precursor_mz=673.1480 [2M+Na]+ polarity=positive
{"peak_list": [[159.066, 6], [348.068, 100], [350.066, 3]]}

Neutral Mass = 325.0784
Formula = C15H16FNO4S
Precursor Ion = C30H32F2N2NaO8S2+
Fragments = 348.068 C15H16FNNaO4S+
Groups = methoxy, aniline nitrogen, sulfonamide, benzene ring, aryl fluoride
Smiles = COc1ccc(S(=O)(=O)Nc2cc(C)ccc2OC)c(F)c1
Instrument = Bruker timsTOF Pro 2
Collision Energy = stepped 20/40/60 eV
Ccs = 251.6
